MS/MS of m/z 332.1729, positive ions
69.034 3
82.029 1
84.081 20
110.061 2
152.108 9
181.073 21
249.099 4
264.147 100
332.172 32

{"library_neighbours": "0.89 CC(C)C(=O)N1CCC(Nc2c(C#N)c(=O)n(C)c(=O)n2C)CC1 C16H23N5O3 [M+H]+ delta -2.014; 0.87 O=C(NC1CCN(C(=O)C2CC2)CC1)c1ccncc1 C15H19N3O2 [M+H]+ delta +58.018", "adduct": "[M+H]+", "formula": "C16H21N5O3", "smiles": "C1CC(Nc2c(C#N)c(=O)n(C)c(=O)n2C)CCN1C(=O)C1CC1", "instrument": "Bruker timsTOF Pro 2", "collision_energy": "20/40/60 eV combined", "ccs": "176.3"}
